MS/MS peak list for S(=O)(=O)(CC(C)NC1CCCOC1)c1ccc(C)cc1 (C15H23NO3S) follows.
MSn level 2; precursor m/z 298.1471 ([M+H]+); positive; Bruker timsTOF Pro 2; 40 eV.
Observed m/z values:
strong (>30%): 155.0168 91.0547 85.0653
medium (5-30%): 171.0477 139.0214 128.1076 84.0811 67.0548
